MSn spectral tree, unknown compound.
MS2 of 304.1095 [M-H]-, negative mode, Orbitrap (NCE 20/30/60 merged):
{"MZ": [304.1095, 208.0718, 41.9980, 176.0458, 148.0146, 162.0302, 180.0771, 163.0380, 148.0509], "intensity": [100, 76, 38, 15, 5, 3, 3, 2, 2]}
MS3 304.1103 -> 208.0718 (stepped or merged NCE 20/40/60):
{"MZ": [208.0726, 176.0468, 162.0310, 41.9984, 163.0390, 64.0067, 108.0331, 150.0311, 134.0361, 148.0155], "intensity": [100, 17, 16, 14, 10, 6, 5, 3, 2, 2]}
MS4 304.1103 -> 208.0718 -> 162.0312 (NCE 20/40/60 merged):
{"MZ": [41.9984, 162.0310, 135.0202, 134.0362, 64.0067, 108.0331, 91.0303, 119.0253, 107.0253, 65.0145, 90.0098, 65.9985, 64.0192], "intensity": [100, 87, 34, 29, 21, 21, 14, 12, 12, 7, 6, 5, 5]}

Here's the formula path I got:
C15H15FN3O3- -(C6H5F)-> C9H10N3O3- -(C2H6O)-> C7H4N3O2-
Candidate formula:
C15H16FN3O3
Top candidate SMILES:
COCCN1CC2=C(C1=O)C(c1ccccc1F)NC(=O)N2
